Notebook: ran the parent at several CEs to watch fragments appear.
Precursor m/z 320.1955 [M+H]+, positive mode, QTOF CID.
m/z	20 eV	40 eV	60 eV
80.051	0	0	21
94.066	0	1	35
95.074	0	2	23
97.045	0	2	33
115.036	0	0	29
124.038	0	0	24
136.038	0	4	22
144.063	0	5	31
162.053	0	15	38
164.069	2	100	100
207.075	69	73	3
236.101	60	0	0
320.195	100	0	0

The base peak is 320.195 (C15H25F3N3O+) when the collision energy is low and 164.069 (C7H9F3N+) when it is high.
fragments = 236.101 C9H13F3N3O+, 207.075 C8H10F3N2O+, 164.069 C7H9F3N+, 162.053 C7H7F3N+, 136.038 C5H5F3N+, 124.038 C4H5F3N+, 95.074 C6H9N+
formula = C15H24F3N3O
smiles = C(=O)(NCC12CNCC1(C(F)(F)F)C2)N1CC(C)(C)C1(C)C
